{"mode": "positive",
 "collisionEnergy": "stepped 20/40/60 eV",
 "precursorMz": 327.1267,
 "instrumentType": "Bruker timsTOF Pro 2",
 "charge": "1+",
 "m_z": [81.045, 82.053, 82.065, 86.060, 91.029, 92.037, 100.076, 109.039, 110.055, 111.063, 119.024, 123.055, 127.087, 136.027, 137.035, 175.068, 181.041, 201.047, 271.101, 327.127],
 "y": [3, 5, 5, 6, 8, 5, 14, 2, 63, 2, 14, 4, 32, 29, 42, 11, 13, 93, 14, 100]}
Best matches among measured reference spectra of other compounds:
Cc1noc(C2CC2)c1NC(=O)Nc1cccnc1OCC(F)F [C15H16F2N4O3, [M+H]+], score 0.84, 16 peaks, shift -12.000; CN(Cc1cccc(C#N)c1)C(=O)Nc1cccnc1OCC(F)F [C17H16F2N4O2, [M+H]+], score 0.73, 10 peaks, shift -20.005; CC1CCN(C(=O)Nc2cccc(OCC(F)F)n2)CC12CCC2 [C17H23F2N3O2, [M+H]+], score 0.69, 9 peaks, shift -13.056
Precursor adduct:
[M+H]+
Neutral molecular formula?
C14H16F2N4O3
Assign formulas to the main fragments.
271.101 C11H13F2N4O2+; 201.047 C8H7F2N2O2+; 181.041 C8H6FN2O2+; 175.068 C7H9F2N2O+; 137.035 C6H5N2O2+; 136.027 C6H4N2O2+; 127.087 C6H11N2O+; 119.024 C6H3N2O+
Putative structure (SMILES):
CCc1onc(C)c1NC(=O)Nc1cccnc1OCC(F)F
Give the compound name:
1-[2-(2,2-difluoroethoxy)pyridin-3-yl]-3-(5-ethyl-3-methyl-1,2-oxazol-4-yl)urea
